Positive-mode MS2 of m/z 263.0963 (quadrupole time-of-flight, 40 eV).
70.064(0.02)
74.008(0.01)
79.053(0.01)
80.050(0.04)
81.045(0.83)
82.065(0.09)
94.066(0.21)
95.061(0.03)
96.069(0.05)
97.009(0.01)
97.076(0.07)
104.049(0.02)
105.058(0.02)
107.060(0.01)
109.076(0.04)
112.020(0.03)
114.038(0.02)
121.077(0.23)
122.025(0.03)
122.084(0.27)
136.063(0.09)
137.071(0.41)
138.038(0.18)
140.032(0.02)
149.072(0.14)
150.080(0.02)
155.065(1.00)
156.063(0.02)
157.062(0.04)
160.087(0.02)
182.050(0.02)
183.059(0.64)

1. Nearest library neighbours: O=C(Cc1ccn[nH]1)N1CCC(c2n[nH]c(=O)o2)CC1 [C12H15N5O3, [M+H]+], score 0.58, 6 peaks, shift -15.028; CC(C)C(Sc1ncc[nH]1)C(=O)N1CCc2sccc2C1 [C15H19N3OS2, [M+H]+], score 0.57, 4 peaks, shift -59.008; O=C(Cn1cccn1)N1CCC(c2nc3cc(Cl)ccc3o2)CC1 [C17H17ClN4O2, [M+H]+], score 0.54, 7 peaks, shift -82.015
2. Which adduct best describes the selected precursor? [M+H-H2O]+
3. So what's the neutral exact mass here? 280.0994
4. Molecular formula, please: C12H16N4O2S
5. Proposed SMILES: CC12CCC(=O)N1C(C(=O)NCc1cc[nH]n1)CS2
